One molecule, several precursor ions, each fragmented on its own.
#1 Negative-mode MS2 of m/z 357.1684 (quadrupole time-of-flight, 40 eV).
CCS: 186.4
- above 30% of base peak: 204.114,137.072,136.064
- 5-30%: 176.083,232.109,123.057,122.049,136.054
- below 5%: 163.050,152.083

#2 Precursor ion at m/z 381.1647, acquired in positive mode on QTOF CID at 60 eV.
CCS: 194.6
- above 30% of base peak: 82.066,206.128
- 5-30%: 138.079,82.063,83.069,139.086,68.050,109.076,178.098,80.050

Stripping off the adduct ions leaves 358.1757 from 357.1684 as [M-H]-, 358.1755 from 381.1647 as [M+Na]+.
{"formula": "C17H22N6O3", "fragments": "from the [M+Na]+ precursor, 206.128 C11H16N3O+, 109.076 C6H9N2+, 82.066 C5H8N+, 82.063 C3H9NNa+, 68.050 C4H6N+", "smiles": "CCc1cc(O)nc(CN2CCCC2c2nc(C(=O)NC3CC3)no2)n1"}
